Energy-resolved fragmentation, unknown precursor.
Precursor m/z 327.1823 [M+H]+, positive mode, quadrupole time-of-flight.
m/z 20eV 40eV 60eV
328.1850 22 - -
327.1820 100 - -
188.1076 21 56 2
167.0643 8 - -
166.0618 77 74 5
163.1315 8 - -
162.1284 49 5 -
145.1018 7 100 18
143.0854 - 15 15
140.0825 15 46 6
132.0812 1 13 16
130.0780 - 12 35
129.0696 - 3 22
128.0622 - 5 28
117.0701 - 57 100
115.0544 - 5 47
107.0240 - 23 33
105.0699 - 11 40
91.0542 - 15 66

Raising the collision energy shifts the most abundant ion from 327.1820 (C18H23N4O2+) to 117.0701 (C9H9+).
Give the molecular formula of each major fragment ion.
188.1076 C12H14NO+, 166.0618 C7H8N3O2+, 162.1284 C11H16N+, 145.1018 C11H13+, 143.0854 C11H11+, 140.0825 C6H10N3O+, 132.0812 C9H10N+, 130.0780 C10H10+
What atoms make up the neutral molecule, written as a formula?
C18H22N4O2
Elucidated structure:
CCC1c2ccccc2CCN1C(=O)Nc1cc(COC)ncn1
